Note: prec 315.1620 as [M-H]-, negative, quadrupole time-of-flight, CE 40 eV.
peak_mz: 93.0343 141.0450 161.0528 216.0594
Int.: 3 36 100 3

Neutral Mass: 316.1699
Formula: C17H21FN4O
Fragments: 161.0528 C9H6FN2-; 141.0450 C9H5N2-
Rdbe: 9
Smiles: CC1(C)CCCN1C(=O)NCc1ccc(-n2ccnc2)c(F)c1
